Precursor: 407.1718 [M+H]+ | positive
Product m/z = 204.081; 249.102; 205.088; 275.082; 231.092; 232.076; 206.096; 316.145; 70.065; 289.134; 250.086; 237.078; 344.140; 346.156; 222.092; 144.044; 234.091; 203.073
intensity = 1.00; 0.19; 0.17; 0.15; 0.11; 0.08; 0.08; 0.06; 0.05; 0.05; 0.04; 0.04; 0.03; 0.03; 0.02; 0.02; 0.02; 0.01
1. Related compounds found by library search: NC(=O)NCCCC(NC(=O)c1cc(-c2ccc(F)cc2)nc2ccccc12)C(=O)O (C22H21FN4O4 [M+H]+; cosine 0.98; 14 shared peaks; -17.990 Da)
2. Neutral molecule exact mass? 406.1641
3. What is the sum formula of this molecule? C22H22N4O4
4. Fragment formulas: 275.082 C17H11N2O2+; 249.102 C16H13N2O+; 231.092 C16H11N2+; 205.088 C15H11N+; 204.081 C15H10N+
5. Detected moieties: carboxylic acid; amide; urea; benzene ring; pyridine
6. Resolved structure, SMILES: NC(=O)NCCCC(NC(=O)c1cc(-c2ccccc2)nc2ccccc12)C(=O)O
7. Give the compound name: EiM08-12208
8. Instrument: Orbitrap ID-X
9. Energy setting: 60% (normalized)
